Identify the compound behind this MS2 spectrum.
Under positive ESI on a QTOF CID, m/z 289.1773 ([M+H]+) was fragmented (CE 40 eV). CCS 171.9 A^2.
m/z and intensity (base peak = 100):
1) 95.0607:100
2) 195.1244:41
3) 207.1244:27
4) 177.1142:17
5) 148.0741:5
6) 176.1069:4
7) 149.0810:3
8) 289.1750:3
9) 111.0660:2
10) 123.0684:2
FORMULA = C14H20N6O
SMILES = Cn1cc(CNc2cc(N3CCCC3CO)ncn2)cn1
